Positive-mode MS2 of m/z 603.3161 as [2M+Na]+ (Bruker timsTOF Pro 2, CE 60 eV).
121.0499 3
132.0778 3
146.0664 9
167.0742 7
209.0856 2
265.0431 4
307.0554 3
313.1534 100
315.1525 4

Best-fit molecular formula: C16H22N2O3. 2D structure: COC(=O)c1ccc(NCC(=O)N2CCCCCC2)cc1.
